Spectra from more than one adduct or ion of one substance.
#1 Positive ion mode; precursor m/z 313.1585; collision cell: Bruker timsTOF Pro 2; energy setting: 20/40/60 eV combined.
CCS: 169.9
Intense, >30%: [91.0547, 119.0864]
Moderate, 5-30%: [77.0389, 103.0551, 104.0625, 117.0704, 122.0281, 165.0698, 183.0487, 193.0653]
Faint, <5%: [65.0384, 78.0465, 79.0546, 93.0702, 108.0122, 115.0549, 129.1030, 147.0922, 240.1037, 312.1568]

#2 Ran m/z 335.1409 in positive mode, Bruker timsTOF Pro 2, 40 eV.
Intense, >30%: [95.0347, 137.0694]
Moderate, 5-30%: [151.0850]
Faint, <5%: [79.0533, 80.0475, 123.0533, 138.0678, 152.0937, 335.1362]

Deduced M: 312.1512 from 313.1585 as [M+H]+; 312.1517 from 335.1409 as [M+Na]+.
1. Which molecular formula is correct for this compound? C15H24N2O3S
2. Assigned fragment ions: from the [M+Na]+ precursor, 151.0850 C6H12N2NaO+, 137.0694 C5H10N2NaO+, 95.0347 C3H6NNaO+
3. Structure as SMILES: C(C)NC(=O)CN(CC)S(=O)(=O)c1c(C)cc(C)cc1C
4. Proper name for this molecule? N-ethyl-2-(N-ethyl-2,4,6-trimethylbenzenesulfonamido)acetamide
